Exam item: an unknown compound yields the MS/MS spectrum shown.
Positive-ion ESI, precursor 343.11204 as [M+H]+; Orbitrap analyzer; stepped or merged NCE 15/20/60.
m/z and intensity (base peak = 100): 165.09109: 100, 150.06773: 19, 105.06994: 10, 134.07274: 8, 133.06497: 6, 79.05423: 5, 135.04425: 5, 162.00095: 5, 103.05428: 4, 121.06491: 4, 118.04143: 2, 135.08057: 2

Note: [M+H]+ assumed; M = 343.11204 - 1.0073 = 342.1048 Da.
Within 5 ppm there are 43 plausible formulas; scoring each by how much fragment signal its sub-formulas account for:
C15H19FN2O4S -0.6 ppm, 100%
C18H18N2O3S +2.8 ppm, 100%
C10H14N8O6 +3.3 ppm, 100%
Fragment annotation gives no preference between C18H18N2O3S and C10H14N8O6; C18H18N2O3S is the formula (+2.8 ppm, RDBE 11).
Proposed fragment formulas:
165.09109 C10H13O2+, loss of C8H6N2OS
150.06773 C9H10O2+, loss of C9H9N2OS
135.04425 C8H7O2+, loss of C10H12N2OS
134.07274 C9H10O+, loss of C9H9N2O2S
133.06497 C9H9O+, loss of C9H10N2O2S
105.06994 C8H9+, loss of C10H10N2O3S
79.05423 C6H7+, loss of C12H12N2O3S
Observed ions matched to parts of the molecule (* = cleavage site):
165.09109 *C(C)c1ccc(OC)c(OC)c1
135.04425 *c1ccc(OC)c(OC)c1
Record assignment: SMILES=COc1ccc(C(C)NC(=O)c2ccc3ncsc3c2)cc1OC; formula=C18H18N2O3S
